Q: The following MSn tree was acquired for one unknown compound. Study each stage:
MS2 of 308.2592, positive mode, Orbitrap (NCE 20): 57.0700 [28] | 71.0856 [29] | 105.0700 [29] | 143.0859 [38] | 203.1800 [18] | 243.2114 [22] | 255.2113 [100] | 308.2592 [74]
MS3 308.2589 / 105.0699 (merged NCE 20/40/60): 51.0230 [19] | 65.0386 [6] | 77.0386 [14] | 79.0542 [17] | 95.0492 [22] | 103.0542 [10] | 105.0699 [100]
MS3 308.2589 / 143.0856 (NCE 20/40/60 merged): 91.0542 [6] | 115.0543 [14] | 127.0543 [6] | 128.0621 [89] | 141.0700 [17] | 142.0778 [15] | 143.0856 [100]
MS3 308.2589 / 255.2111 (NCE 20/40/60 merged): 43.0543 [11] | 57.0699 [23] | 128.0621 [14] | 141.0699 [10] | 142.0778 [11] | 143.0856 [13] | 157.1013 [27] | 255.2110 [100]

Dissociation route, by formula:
C19H34NO2+, minus C11H25NO2 gives C8H9+
C19H34NO2+, minus C8H23NO2 gives C11H11+
C19H34NO2+, minus H7NO2 gives C19H27+
Adduct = [M+H]+
Formula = C19H33NO2
Class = Organic nitrogen compounds > Organonitrogen compounds > Amines
Name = Fingolimod
Smiles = CCCCCCCCc1ccc(CCC(N)(CO)CO)cc1
